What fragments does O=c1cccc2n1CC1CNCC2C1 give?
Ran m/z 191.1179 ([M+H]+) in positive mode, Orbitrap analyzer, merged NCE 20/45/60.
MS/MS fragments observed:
mz,intensity,formula
44.049,302,C2H6N+
82.065,21,C5H8N+
120.081,21,C8H10N+
133.052,32,C8H7NO+
134.060,21,C8H8NO+
148.076,379,C9H10NO+
191.118,999,C11H15N2O+
